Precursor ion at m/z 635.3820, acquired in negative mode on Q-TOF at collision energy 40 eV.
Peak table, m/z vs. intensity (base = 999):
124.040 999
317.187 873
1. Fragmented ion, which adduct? [2M-H]-
2. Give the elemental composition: C18H26N2O3
3. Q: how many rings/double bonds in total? 7
4. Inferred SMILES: Cc1cc(O)cc(=O)n1CCC(=O)N1CC(C)(C)C2CCCC21
